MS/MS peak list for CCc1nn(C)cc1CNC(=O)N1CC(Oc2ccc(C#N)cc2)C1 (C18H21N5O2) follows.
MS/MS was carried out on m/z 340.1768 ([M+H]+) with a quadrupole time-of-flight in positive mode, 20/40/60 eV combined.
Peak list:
{"peak_list": [[82.066, 4], [83.060, 5, "C4H7N2+"], [95.061, 11, "C5H7N2+"], [108.069, 3, "C6H8N2+"], [109.077, 12, "C6H9N2+"], [111.092, 55, "C6H11N2+"], [123.092, 100, "C7H11N2+"], [126.103, 38, "C6H12N3+"], [132.045, 12, "C8H6NO+"], [138.067, 3, "C6H8N3O+"], [139.088, 2], [166.098, 79, "C8H12N3O+"], [168.114, 39, "C8H14N3O+"], [210.124, 4], [340.177, 88, "C18H22N5O2+"]]}
Ion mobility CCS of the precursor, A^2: 172.5
